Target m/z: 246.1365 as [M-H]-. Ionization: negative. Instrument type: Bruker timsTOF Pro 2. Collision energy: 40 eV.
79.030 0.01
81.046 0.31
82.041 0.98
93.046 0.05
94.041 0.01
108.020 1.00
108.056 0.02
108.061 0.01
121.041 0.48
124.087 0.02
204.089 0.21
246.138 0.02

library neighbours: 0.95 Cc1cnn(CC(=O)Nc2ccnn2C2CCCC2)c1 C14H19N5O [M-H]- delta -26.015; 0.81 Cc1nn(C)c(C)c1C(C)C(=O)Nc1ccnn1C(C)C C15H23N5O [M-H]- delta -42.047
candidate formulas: C12H17N5O (+1.9 ppm), C11H22ClN3O (-5.5 ppm), C7H17F4N5 (+7.2 ppm), C11H21NO5 (+7.3 ppm); 7 CHNOPSFCl formulas within 10 ppm
formula: C12H17N5O
fragments: 204.089 C9H10N5O-, 121.041 C6H5N2O-, 108.020 C4H2N3O-, 82.041 C3H4N3-, 81.046 C4H5N2-
neutral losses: C3H6 (propene) to 204.089
smiles: Cc1cnn(CC(=O)Nc2ccnn2C(C)C)c1
